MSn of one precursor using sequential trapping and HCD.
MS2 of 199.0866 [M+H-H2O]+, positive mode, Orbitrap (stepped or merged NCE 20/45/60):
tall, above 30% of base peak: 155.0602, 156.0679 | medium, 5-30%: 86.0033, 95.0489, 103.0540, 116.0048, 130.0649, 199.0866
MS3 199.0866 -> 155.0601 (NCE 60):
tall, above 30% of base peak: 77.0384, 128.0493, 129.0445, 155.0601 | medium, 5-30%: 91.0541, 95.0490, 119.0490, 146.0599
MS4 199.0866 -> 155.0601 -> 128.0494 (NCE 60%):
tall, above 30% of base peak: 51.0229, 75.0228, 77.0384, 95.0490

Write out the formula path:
C12H11N2O+ -(C2H4O)-> C10H7N2+ -(CHN)-> C9H6N+
Best-fit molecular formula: C12H12N2O2
Inferred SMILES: c1(C(=O)O)cc(C)n(-c2ccc(C)cc2)n1
